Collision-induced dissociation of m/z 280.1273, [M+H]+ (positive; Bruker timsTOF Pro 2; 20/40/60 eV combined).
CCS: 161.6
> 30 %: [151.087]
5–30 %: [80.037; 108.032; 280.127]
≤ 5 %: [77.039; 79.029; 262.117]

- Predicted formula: C11H16F3N3O2
- Connectivity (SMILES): CC(C)Cc1cc(C(=O)NCC(O)C(F)(F)F)[nH]n1
